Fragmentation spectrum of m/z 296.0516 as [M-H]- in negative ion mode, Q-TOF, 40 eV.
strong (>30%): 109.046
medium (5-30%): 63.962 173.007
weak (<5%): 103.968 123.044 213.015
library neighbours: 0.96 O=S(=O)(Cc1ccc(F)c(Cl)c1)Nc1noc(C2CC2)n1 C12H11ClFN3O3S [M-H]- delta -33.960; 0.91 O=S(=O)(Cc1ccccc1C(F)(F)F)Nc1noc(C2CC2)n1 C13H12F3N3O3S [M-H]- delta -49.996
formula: C12H12FN3O3S
fragments: 173.007 C7H6FO2S-, 109.046 C7H6F-, 63.962 O2S-
smiles: O=S(=O)(Cc1ccccc1F)Nc1noc(C2CC2)n1
